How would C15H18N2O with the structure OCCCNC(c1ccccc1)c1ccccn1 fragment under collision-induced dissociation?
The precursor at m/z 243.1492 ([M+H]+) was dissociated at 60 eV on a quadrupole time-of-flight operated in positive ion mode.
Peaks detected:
above 30% of base peak	167.074 [C12H9N+]
5-30%	139.055 166.066 [C12H8N+]
below 5%	115.055 [C9H7+]
